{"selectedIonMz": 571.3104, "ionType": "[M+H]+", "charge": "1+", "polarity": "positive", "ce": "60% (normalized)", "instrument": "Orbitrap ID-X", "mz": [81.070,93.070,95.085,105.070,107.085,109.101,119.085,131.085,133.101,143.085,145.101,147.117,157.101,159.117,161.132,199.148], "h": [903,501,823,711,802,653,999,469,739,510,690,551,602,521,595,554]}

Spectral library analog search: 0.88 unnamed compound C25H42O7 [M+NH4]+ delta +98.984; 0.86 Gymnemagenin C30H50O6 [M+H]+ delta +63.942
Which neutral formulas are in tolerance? C24H47ClN4O9 (-0.1 ppm), C29H46O11 (-1.6 ppm), C28H45Cl2FN6O (+2.7 ppm), C31H41ClF2N6 (-3.2 ppm); 152 CHNOPSFCl formulas within 5 ppm
Which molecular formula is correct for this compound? C29H46O11
Annotated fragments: 133.101 C10H13+, 119.085 C9H11+, 107.085 C8H11+, 95.085 C7H11+, 81.070 C6H9+
What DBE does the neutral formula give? 7
Chemical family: Lipids and lipid-like molecules > Prenol lipids > Terpene glycosides
Which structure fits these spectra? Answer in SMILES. C1(C)(C)C(O)CCC2(C)C(CCC(C)=CCOC(=O)CC(=O)O)C(=C)C(OC3OC(CO)C(O)C(O)C3O)CC12
